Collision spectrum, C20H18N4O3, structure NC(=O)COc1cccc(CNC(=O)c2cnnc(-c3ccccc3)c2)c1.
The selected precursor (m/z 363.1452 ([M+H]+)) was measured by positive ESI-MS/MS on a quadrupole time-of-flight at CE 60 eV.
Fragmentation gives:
mass/charge	I(rel)	Annotation
77.0393	22	C6H5+
79.0550	9	C6H7+
91.0546	7	C7H7+
102.0467	3	C8H6+
104.0500	4	C7H6N+
106.0658	3	C7H8N+
107.0495	100	C7H7O+
127.0548	17
129.0577	4
130.0652	8
140.0504	3	C10H6N+
155.0609	7	C10H7N2+
156.0686	29	C10H8N2+
164.0714	5	C9H10NO2+
233.1078	23
248.1101	4
CCS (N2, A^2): 184.5
